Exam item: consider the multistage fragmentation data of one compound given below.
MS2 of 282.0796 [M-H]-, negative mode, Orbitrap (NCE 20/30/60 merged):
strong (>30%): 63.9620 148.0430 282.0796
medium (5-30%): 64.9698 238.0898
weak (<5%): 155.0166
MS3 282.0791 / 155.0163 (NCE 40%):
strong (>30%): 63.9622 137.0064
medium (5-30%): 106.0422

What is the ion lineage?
C13H16NO4S-, minus C6H9NO2 gives C7H7O2S-
FORMULA	C13H17NO4S
SMILES	Cc1ccc(C(=O)O)cc1S(=O)(=O)N1CCCCC1
